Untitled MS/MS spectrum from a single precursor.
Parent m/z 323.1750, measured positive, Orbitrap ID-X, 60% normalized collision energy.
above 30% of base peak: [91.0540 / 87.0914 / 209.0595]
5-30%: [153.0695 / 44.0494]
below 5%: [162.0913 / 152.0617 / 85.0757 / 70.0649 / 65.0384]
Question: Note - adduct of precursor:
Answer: [M+H]+
Question: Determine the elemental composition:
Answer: C20H22N2O2
Question: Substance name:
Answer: 1,4-bis(phenylacetyl)piperazine
Question: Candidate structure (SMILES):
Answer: O=C(Cc1ccccc1)N1CCN(C(=O)Cc2ccccc2)CC1
